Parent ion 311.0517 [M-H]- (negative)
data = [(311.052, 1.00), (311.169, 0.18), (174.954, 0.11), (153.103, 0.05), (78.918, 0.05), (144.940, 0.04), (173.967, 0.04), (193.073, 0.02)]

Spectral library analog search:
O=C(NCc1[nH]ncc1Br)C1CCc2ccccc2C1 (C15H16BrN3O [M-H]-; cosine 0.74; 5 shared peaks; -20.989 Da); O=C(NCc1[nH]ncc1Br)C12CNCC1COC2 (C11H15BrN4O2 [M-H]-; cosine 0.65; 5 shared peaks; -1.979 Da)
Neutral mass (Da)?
312.0586
What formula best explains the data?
C12H17BrN4O
Formula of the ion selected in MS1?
C12H16BrN4O-
The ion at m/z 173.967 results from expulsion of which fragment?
C8H11NO
Fingerprint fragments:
78.918 = bromide
Give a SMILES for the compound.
NC1CC2CC(C(=O)NCc3[nH]ncc3Br)CC12
Instrument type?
Orbitrap ID-X
Which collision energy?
NCE 20
